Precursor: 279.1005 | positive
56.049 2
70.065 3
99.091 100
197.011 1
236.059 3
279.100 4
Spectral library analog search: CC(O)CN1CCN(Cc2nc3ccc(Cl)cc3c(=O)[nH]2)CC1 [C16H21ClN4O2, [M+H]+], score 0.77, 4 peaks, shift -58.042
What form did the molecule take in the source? [M+H]+
Candidate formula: C13H15ClN4O
What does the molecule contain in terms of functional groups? secondary amine; tertiary amine; benzene ring; piperazine; pyrimidine; aryl chloride
SMILES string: O=c1nc(CN2CCNCC2)[nH]c2ccc(Cl)cc12
MS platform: Orbitrap ID-X
CE: NCE 30%
